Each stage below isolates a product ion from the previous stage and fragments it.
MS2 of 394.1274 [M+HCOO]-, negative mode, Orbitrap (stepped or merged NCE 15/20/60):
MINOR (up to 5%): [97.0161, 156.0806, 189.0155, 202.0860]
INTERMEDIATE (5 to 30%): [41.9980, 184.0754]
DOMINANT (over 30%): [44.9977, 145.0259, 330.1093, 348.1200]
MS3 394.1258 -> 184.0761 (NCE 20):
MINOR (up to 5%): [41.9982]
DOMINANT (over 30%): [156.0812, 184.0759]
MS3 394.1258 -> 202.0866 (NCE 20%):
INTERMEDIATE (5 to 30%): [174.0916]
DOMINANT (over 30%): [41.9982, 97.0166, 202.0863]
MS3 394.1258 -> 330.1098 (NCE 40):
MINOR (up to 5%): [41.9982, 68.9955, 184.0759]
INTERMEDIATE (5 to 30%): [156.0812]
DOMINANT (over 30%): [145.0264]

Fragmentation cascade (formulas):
C20H19F3NO4- -(C8H9F3O3)-> C12H10NO-
C20H19F3NO4- -(C8H7F3O2)-> C12H12NO2-
C20H19F3NO4- -(CH4O3)-> C19H15F3NO-
So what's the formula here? C19H18F3NO2. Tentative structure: c12ccccc1CCC(O)(CNC(=O)c1ccccc1C(F)(F)F)C2.
